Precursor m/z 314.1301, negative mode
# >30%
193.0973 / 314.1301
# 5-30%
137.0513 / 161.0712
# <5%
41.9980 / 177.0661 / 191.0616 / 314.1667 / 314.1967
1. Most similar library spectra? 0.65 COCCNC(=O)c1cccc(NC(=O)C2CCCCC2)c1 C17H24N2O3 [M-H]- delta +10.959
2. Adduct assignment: [M-H]-
3. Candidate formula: C17H18FN3O2
4. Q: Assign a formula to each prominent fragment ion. 193.0973 C10H13N2O2-, 177.0661 C9H9N2O2-, 161.0712 C9H9N2O-, 137.0513 C7H6FN2-
5. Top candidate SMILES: c1cc(F)ccc1C=NNC(=O)C(C)Nc1ccccc1OC
6. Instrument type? Orbitrap ID-X
7. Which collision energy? NCE 20
